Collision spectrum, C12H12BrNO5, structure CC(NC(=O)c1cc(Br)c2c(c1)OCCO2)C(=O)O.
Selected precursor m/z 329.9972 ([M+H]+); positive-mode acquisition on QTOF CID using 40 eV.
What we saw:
106.0408(3) (C7H6O+),156.9281(7) (C5H2BrO+),184.9234(38) (C6H2BrO2+),212.9554(15) (C8H6BrO2+),240.9505(100) (C9H6BrO3+)
Collision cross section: 164.1
